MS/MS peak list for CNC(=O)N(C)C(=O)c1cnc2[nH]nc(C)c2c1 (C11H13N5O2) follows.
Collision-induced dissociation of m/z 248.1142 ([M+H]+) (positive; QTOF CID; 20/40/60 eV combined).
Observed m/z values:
77.039 | 4
78.034 | 6
81.045 | 3
93.045 | 3
104.050 | 3
105.045 | 3
106.066 | 5
132.056 | 19
134.069 | 5
150.067 | 33
162.067 | 9
178.062 | 5
191.093 | 100
Collision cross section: 158.2
